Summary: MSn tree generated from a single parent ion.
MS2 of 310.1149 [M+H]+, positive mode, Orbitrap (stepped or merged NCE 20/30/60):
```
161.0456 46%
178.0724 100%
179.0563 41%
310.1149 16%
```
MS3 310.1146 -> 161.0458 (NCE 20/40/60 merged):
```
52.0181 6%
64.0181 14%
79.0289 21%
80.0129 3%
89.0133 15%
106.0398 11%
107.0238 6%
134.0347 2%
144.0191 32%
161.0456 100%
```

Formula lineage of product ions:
C12H16N5O5+ -(C5H11NO4)-> C7H5N4O+
Question: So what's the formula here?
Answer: C12H15N5O5
Question: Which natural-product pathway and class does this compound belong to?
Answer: Carbohydrates > Nucleosides > Purine nucleos(t)ides
Question: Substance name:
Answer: sangivamycin
Question: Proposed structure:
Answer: c1(C(N)=O)cn(C2OC(CO)C(O)C2O)c2ncnc(N)c12
